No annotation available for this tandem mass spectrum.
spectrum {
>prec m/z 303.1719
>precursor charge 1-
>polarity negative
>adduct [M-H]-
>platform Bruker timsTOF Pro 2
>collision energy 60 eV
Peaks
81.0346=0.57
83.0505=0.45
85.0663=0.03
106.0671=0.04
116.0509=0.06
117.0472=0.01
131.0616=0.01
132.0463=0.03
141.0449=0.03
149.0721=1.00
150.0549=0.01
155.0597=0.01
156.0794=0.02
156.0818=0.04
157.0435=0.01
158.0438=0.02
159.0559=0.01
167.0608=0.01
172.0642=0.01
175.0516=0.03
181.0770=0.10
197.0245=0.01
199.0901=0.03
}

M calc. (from [M-H]-): 303.1719 + 1.0073 = 304.1792 Da
Of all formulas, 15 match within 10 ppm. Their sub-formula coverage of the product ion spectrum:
C17H24N2O3 +1.6 ppm, 94%
C15H21FN6 -6.6 ppm, 95%
C10H21FN8O2 +6.7 ppm, 95%
In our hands C17H24N2O3 and C15H21FN6 covered the product ions equally; we went with C17H24N2O3 (+1.6 ppm, RDBE 7).
Fragment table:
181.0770 C12H9N2-, loss of C5H14O3
156.0818 C11H10N-, loss of C6H13NO3
149.0721 C8H9N2O-, loss of C9H14O2
116.0509 C8H6N-, loss of C9H17NO3
106.0671 C7H8N-, loss of C10H15NO3
83.0505 C5H7O-, loss of C12H16N2O2
81.0346 C5H5O-, loss of C12H18N2O2
Structural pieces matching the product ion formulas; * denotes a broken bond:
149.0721 *Nc1cc(C(N)=O)ccc1C
106.0671 *Nc1cc(*)ccc1C
83.0505 *OC1CCCC1
So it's CCC(OC1CCCC1)C(=O)Nc1cc(C(N)=O)ccc1C, which fits C17H24N2O3.
